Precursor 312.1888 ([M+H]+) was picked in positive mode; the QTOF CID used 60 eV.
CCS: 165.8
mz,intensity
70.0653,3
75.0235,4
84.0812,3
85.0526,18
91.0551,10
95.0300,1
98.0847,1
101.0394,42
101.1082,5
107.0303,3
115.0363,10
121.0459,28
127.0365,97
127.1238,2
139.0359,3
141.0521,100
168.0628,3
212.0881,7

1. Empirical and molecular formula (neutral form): C16H23F2N3O
2. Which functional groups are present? amide; tertiary amine; benzene ring; piperazine; aryl fluoride
3. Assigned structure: N1(C)CCN(CCNC(=O)CCc2cccc(F)c2F)CC1
